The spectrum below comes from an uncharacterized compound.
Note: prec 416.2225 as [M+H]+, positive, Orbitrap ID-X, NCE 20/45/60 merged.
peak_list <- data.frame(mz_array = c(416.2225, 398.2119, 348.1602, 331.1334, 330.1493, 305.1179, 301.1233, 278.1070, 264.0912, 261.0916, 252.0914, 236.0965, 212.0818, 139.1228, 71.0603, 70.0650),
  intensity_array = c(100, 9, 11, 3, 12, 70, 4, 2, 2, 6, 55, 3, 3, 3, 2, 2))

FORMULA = C20H29N7OS
SMILES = Cn1cc2c(N3CCSCC3)nc(C(=O)N3CCN(C4CCCC4)CC3)nc2n1
NAME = 4-[6-(4-CYCLOPENTYLPIPERAZINE-1-CARBONYL)-2-METHYL-2H-PYRAZOLO[3,4-D]PYRIMIDIN-4-YL]THIOMORPHOLINE
